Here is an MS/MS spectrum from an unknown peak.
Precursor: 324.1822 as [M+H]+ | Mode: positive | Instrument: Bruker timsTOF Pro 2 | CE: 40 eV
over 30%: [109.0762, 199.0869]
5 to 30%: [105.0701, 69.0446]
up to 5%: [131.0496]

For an [M+H]+ ion, the uncharged species has mass 324.1822 - 1.0073 = 323.1749 Da.
Q: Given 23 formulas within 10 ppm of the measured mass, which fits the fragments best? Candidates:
C10H23ClFN9 +0.1 ppm, 89%
C18H21N5O +1.0 ppm, 100%
C10H25N7O3S +3.0 ppm, 86%
C13H21F4N5 +5.0 ppm, 100%
C11H26N5O4P +8.3 ppm, 86%
C18H21N5O and C13H21F4N5 explain the fragments about equally well. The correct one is C18H21N5O (+1.0 ppm, RDBE 11).
Annotated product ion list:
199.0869 C12H11N2O+, loss of C6H11N3
109.0762 C6H9N2+, loss of C12H13N3O
105.0701 C8H9+, loss of C10H13N5O
69.0446 C3H5N2+, loss of C15H17N3O
Note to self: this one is C(Cc1ccccc1)n1ccc(C(=O)NC(C)(C)c2ncc[nH]2)n1, C18H21N5O.
